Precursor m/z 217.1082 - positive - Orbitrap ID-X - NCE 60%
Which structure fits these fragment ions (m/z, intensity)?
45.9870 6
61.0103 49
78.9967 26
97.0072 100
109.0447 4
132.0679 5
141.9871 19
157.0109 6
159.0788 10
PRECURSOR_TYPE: [M+H-2H2O]+. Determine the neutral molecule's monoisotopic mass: 252.1222. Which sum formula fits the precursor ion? C11H13N4O+. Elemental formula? C11H16N4O3. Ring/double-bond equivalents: 6. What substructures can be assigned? amide, methoxy, piperazine, pyrazole. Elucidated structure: COCC(=O)N1CCN(C(=O)c2ccn[nH]2)CC1.
